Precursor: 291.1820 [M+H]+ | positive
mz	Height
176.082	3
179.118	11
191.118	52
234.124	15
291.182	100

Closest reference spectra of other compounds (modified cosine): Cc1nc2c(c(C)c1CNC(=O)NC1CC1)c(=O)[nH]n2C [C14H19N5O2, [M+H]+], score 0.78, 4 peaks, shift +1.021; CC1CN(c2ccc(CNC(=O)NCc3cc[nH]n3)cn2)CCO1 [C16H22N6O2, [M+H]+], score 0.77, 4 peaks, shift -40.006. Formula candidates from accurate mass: C8H22N10S (-0.8 ppm), C15H22N4O2 (+1.5 ppm), C12H23FN4O3 (-2.4 ppm), C13H27N2O3P (-4.2 ppm); 7 CHNOPSFCl formulas within 5 ppm. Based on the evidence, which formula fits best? C15H22N4O2. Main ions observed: 234.124 C12H16N3O2+, 191.118 C11H15N2O+, 179.118 C10H15N2O+, 176.082 C9H10N3O+. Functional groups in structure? urea, pyridine, morpholine. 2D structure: CC1CN(c2ccc(CNC(=O)NC3CC3)cn2)CCO1. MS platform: Orbitrap ID-X. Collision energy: NCE 20%.
